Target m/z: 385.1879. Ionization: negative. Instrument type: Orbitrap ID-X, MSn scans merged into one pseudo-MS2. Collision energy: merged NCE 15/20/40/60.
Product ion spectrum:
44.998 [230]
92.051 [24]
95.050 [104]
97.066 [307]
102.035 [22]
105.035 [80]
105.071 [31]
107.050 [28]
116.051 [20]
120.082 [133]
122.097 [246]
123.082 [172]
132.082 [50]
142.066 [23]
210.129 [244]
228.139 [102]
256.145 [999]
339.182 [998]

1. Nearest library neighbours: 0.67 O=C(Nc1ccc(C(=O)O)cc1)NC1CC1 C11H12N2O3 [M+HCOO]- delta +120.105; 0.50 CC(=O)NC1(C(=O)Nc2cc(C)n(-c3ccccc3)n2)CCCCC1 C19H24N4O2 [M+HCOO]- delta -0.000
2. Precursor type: [M+HCOO]-
3. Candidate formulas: C19H24N4O2 (-0.7 ppm), C10H26FN8O2P (-1.0 ppm), C13H30Cl2N6 (-3.5 ppm); 18 CHNOPSFCl formulas within 5 ppm
4. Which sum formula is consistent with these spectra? C19H24N4O2
5. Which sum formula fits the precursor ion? C20H25N4O4-
6. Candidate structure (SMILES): O=C(NC1CC1)C(c1ccccc1)n1cc(C2(O)CCCCC2)nn1
